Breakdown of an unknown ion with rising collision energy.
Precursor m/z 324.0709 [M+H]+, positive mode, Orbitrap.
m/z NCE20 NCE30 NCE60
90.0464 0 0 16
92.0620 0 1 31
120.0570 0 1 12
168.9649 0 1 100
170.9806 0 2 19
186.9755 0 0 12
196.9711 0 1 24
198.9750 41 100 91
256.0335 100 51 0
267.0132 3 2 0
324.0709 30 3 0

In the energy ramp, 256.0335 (C11H15BrNO+) starts as the base peak and 168.9649 (C7H6Br+) ends as it.
1. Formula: C14H18BrN3O
2. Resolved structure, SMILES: COc1ccc(Br)cc1CNCCCn1ccnc1
